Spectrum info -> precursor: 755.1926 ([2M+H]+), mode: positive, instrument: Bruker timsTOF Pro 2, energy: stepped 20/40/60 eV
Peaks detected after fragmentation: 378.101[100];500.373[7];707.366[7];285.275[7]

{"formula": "C18H19NO6S"}
